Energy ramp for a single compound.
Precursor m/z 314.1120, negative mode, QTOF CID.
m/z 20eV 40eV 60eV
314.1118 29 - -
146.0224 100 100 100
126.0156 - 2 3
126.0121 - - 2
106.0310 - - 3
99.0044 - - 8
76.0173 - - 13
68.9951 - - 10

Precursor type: [M-H]-
Molecular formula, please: C14H16F3N3O2
Suggested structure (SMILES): CCC(=O)N1CCC(NC(=O)c2ccncc2C(F)(F)F)C1
